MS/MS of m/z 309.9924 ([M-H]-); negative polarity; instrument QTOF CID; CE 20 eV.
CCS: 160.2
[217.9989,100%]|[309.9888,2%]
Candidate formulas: C11H9ClF3NO2S (+0.7 ppm), C13H8F2NO2PS (+4.9 ppm), C11H3F6NO3 (-6.5 ppm), C12H4F3N3O2S (+6.6 ppm), C12H10NO5PS (-6.6 ppm); 67 CHNOPSFCl formulas within 10 ppm
Which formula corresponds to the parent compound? C11H9ClF3NO2S
Give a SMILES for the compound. N#CCCCS(=O)(=O)c1ccc(Cl)c(C(F)(F)F)c1
